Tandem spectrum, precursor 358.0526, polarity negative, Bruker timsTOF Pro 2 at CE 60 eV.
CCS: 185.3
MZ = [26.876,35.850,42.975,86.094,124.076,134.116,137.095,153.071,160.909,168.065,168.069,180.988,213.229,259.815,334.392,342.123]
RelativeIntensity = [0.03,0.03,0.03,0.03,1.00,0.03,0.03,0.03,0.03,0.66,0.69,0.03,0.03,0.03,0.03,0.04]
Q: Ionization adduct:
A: [M-H]-
Q: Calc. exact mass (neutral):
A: 359.0594
Q: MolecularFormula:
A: C15H18ClNO5S
Q: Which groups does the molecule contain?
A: carboxylic acid, amide, sulfone, benzene ring, aryl chloride
Q: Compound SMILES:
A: CS(=O)(=O)c1ccc(Cl)c(C(=O)NC2CCC(C(=O)O)CC2)c1
